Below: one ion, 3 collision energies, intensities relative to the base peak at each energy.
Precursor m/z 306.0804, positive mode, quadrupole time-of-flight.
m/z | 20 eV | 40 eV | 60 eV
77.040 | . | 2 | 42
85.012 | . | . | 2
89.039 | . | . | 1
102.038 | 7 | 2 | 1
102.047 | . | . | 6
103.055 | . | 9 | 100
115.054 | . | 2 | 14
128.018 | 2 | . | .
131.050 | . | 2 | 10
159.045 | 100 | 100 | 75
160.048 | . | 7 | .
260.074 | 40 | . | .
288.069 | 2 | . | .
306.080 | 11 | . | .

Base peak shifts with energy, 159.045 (C10H7O2+) first, then 103.055 (C8H7+) at the top of the ramp.
{"adduct": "[M+H]+", "fragments": "260.074 C14H14NO2S+; 159.045 C10H7O2+; 131.050 C9H7O+; 115.054 C9H7+; 103.055 C8H7+; 77.040 C6H5+", "formula": "C15H15NO4S", "smiles": "Cc1c(C(=O)NC2(C(=O)O)CCSC2)oc2ccccc12", "name": "3-(3-methyl-1-benzofuran-2-amido)thiolane-3-carboxylic acid"}
